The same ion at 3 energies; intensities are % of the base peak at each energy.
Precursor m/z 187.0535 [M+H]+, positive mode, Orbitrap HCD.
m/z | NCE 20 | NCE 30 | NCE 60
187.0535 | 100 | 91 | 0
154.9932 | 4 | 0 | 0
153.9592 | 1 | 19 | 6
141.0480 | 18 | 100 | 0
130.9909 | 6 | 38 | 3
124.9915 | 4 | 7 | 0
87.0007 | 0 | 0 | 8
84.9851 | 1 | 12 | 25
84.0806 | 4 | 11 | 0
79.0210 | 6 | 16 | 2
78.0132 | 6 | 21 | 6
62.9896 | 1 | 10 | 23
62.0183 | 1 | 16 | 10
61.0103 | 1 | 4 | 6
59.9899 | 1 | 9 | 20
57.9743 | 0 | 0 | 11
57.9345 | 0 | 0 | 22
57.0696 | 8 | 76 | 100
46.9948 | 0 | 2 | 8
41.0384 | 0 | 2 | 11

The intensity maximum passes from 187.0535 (C7H11N2O2S+) at low energy to 57.0696 (C4H9+) at high energy.
fragments: 141.0480 C6H9N2S+; 130.9909 C3H3N2O2S+; 84.9851 C2HN2S+; 57.0696 C4H9+; 41.0384 C3H5+
formula: C7H10N2O2S
smiles: CC(C)(C)c1nnc(C(=O)O)s1
